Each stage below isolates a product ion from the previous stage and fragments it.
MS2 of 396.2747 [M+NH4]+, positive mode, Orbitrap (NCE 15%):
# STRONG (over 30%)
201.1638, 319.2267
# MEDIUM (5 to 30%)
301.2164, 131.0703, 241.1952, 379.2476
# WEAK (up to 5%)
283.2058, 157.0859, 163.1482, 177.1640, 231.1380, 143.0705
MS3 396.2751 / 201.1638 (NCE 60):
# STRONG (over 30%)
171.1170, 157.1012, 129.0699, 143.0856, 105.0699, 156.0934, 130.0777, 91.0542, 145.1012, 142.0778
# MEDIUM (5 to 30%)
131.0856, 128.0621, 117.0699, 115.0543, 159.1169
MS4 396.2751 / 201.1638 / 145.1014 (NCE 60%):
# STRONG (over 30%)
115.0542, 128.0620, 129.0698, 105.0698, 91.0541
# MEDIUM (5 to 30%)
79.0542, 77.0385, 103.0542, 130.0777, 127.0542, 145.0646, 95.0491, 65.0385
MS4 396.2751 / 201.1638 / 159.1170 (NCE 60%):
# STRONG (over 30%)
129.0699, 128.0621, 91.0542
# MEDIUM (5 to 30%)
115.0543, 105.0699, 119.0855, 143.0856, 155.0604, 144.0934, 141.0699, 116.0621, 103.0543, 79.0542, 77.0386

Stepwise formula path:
C22H38NO5+, minus C7H17NO5 gives C15H21+, minus C4H8 gives C11H13+
C22H38NO5+, minus C7H17NO5 gives C15H21+, minus C3H6 gives C12H15+
{"formula": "C22H34O5", "np_class": "Terpenoids / Diterpenoids", "smiles": "CC(=O)OCC1=CCC2C(C)(C)CCCC2(C)C12CCC(C)(CC(=O)O)O2", "name": "17-Acetoxygrindelic acid", "main_family": "Asteraceae"}
